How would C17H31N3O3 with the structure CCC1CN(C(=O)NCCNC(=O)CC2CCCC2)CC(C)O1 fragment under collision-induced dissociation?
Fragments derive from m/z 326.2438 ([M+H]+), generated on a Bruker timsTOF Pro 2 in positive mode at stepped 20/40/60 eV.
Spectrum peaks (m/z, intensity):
strong (>30%): 87.055 [C3H7N2O+] 130.123 [C7H16NO+] 197.129 [C10H17N2O2+]
medium (5-30%): 83.086 [C6H11+] 112.112 [C7H14N+] 199.145 [C10H19N2O2+] 326.244 [C17H32N3O3+]
